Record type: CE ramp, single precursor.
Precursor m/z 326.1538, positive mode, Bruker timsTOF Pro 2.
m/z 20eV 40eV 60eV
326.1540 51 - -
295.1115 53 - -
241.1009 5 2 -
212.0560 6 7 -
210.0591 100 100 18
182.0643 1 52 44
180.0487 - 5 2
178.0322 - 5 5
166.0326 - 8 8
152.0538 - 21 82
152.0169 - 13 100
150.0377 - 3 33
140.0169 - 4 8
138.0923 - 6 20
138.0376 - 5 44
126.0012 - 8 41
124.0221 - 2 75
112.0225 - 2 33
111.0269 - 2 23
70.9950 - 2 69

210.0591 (C10H12NO2S+) dominates at low energy and 152.0169 (C7H6NOS+) at high energy.
1. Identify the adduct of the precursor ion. [M+H]+
2. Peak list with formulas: 295.1115 C14H19N2O3S+, 210.0591 C10H12NO2S+, 182.0643 C9H12NOS+, 152.0538 C8H10NS+, 152.0169 C7H6NOS+, 150.0377 C8H8NS+, 138.0376 C7H8NS+, 126.0012 C5H4NOS+
3. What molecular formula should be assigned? C15H23N3O3S
4. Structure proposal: CNC(=O)CCN(C)C(=O)c1sc(C2CCCOC2)nc1C
